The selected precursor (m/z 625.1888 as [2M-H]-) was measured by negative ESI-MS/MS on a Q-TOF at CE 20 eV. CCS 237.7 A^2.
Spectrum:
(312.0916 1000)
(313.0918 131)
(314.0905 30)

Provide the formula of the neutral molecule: C14H19NO5S
State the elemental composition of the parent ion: C28H37N2O10S2-
What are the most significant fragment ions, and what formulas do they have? 312.0916 C14H18NO5S-
